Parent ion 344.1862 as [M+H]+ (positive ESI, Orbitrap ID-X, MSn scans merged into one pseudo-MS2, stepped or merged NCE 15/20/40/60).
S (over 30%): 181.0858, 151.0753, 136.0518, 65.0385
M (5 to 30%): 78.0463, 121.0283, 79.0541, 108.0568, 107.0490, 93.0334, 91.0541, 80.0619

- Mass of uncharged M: 343.1784
- Molecular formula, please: C20H25NO4
- Which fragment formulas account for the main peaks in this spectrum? 181.0858 C10H13O3+, 151.0753 C9H11O2+, 136.0518 C8H8O2+, 121.0283 C7H5O2+, 108.0568 C7H8O+, 107.0490 C7H7O+, 79.0541 C6H7+, 78.0463 C6H6+
- SMILES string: COc1cc(OC)c(OC)cc1CNCC1OCCc2ccccc21
